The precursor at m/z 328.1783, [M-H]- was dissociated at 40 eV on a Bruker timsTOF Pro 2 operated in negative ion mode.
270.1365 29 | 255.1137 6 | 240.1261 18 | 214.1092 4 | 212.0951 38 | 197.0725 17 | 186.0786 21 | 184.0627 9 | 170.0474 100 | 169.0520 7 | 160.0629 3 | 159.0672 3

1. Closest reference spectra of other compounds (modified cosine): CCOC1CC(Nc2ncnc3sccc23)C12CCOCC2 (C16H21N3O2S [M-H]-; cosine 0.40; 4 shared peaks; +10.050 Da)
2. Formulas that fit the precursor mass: C17H23N5O2 (+1.2 ppm), C11H29Cl2N7 (-1.7 ppm), C14H24FN5O3 (-2.3 ppm), C12H21F2N9 (-9.8 ppm); 27 CHNOPSFCl formulas within 10 ppm
3. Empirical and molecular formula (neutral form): C17H23N5O2
4. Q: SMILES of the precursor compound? OCC1CC(Nc2nc3cccnc3nc2NC2CC(CO)C2)C1
5. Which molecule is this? {3-[(3-{[3-(hydroxymethyl)cyclobutyl]amino}pyrido[2,3-b]pyrazin-2-yl)amino]cyclobutyl}methanol
